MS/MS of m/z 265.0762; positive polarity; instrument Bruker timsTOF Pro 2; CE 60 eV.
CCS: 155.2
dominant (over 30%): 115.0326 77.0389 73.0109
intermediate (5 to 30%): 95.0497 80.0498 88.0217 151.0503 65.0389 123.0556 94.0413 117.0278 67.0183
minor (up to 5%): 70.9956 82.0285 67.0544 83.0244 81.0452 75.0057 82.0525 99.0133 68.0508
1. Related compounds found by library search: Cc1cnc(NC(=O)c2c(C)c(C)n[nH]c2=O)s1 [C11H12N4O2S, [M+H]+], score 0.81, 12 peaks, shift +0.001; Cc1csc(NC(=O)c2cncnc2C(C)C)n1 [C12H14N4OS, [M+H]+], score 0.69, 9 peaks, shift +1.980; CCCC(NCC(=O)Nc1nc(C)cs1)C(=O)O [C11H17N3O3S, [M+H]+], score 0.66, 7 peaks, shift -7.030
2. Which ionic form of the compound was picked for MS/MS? [M+H]+
3. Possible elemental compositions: C11H12N4O2S (+3.1 ppm), C9H14FN2O4P (+5.3 ppm), C8H16ClF3N2S (+5.5 ppm), C13H10F2N2O2 (-8.0 ppm), C12H13N2O3P (+9.6 ppm); 31 CHNOPSFCl formulas within 10 ppm
4. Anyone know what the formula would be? C11H12N4O2S
5. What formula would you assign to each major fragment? 151.0503 C7H7N2O2+; 123.0556 C6H7N2O+; 115.0326 C4H7N2S+
6. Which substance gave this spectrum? 5,6-dimethyl-N-(4-methyl-1,3-thiazol-2-yl)-3-oxo-2,3-dihydropyridazine-4-carboxamide
7. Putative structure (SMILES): Cc1csc(NC(=O)c2c(C)c(C)n[nH]c2=O)n1
